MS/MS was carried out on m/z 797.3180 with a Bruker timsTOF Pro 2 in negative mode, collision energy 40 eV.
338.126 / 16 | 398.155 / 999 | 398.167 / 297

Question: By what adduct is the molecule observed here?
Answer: [2M-H]-
Question: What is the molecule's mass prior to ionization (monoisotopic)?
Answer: 399.1617
Question: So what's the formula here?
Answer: C21H25N3O3S
Question: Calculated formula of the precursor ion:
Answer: C42H49N6O6S2-
Question: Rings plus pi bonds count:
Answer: 11
